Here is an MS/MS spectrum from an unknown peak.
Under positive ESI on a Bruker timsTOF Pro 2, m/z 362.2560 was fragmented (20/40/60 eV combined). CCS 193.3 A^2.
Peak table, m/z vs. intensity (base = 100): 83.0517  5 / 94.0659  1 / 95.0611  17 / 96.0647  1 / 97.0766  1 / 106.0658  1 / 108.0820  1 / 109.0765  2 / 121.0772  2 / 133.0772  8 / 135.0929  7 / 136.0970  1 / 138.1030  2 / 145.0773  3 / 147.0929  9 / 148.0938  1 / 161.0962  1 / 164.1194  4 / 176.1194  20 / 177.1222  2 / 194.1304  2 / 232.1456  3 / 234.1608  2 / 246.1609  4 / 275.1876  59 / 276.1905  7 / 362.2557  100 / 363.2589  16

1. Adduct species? [M+H]+
2. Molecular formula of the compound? C19H31N5O2
3. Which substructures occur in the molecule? amide; tertiary amine; pyrrolidine; imidazole
4. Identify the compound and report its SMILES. CN(C)C(=O)CCN1CC(CNC(=O)C2(C)CC2)C(c2cncn2C)C1
